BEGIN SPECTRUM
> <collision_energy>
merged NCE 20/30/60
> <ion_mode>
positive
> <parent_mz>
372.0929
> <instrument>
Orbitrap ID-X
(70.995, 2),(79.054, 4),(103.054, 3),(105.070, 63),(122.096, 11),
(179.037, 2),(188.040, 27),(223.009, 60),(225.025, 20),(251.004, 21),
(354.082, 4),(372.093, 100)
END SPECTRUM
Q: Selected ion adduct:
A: [M+H]+
Q: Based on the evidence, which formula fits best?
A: C19H18ClN3OS
Q: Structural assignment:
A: O=C(Cc1csc(Nc2cccc(Cl)c2)n1)NCCc1ccccc1
